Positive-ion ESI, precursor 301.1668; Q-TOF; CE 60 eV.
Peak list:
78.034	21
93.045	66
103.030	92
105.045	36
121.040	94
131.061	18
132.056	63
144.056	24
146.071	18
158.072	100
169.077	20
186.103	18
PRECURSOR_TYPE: [M+H]+. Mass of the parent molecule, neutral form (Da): 300.1586. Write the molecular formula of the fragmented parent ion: C16H21N4O2+. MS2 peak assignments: 158.072 C9H8N3+, 132.056 C7H6N3+, 105.045 C6H5N2+, 103.030 C6H3N2+, 93.045 C5H5N2+. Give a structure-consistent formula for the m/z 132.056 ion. C7H6N3+. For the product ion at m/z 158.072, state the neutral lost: C7H13NO2. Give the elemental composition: C16H20N4O2. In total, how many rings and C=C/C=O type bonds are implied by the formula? 9. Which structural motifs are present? amide, nitrile, pyridine, piperidine, morpholine. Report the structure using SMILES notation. N#Cc1cccnc1N1CCCC(C(=O)N2CCOCC2)C1.
